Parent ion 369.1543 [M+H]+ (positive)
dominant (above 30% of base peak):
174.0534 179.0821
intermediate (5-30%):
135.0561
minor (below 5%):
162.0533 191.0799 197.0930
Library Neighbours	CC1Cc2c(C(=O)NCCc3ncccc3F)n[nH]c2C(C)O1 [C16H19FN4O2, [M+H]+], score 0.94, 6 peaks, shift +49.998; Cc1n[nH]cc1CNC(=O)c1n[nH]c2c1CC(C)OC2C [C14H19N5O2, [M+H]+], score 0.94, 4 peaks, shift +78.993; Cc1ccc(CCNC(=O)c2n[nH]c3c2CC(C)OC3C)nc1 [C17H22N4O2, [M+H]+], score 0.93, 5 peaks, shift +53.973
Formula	C17H19F3N4O2
Fragments	191.0799 C8H10F3N2+; 179.0821 C9H11N2O2+; 174.0534 C8H7F3N+
Smiles	CC1Cc2c(C(=O)NCCc3ccc(C(F)(F)F)cn3)n[nH]c2C(C)O1
Instrument	Bruker timsTOF Pro 2
Collision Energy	40 eV
